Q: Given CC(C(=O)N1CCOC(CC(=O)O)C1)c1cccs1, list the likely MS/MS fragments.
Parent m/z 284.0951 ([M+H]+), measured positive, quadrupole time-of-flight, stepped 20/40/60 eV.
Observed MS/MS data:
[67.0542,0.03] C5H7+ | [77.0385,0.09] | [85.0283,0.02] C4H5O2+ | [86.0598,0.08] C4H8NO+ | [111.0265,1.00] C6H7S+ | [113.0223,0.05] C5H5O3+ | [128.0709,0.19] C6H10NO2+ | [146.0815,0.17] C6H12NO3+ | [284.0952,0.12] C13H18NO4S+
Ion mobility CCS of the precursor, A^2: 159.7
